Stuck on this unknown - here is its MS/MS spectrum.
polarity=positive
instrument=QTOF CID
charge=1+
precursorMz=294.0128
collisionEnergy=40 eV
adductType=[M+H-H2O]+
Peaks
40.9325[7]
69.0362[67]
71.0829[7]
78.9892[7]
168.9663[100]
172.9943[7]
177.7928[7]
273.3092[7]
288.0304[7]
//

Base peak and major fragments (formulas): 168.9663 C7H6Br+
Ion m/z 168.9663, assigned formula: C7H6Br+
Which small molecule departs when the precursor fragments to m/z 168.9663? C6H7NO2
Candidate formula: C13H14BrNO3
Rings/DBs: 7
Functional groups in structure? carboxylic acid; amide; benzene ring; aryl bromide
Q: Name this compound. 2-{N-[(3-bromophenyl)methyl]-1-cyclopropylformamido}acetic acid
Resolved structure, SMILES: N(CC(=O)O)(Cc1cccc(Br)c1)C(=O)C1CC1
